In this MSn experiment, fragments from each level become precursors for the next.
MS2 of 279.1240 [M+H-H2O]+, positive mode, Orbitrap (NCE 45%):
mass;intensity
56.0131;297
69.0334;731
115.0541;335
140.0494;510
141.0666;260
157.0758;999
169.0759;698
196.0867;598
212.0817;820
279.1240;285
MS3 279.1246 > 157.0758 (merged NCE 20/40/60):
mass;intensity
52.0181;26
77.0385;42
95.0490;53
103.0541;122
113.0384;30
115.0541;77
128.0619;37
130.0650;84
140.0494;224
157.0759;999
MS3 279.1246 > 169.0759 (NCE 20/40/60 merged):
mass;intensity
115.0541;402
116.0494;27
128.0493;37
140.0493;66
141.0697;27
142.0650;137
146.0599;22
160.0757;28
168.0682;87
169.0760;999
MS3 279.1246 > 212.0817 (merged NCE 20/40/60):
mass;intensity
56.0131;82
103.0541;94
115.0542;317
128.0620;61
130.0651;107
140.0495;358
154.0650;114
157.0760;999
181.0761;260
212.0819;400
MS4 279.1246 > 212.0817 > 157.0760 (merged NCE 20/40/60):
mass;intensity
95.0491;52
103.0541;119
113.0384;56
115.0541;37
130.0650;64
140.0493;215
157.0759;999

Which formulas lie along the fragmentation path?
C16H15N4O+ -(C6H6N2O)-> C10H9N2+
C16H15N4O+ -(C5H6N2O)-> C11H9N2+
formula: C16H16N4O2
smiles: OC(c1ccccc1)c1cnn(Cc2noc(C3CC3)n2)c1
